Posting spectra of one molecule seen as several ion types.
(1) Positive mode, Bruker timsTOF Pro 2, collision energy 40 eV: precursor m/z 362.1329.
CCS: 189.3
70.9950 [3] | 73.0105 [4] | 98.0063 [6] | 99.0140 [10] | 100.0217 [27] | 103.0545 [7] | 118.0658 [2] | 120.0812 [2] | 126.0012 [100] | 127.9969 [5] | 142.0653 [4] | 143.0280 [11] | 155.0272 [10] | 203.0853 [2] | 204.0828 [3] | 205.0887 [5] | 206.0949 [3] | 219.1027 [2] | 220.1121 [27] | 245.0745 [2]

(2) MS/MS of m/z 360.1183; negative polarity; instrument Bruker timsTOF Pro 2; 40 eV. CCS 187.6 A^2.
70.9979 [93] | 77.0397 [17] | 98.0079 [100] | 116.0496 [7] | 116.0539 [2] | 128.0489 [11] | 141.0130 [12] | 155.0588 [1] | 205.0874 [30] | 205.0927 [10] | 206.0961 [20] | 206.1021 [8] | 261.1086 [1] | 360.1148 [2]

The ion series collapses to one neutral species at 361.1256 from 362.1329 as [M+H]+; 361.1256 from 360.1183 as [M-H]-.
1. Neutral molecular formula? C21H19N3OS
2. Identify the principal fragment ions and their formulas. from the [M+H]+ precursor, 220.1121 C16H14N+, 143.0280 C5H7N2OS+, 126.0012 C5H4NOS+, 100.0217 C4H6NS+, 99.0140 C4H5NS+
3. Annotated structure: Cc1ncsc1C(=O)NCC(c1ccccc1)c1c[nH]c2ccccc12
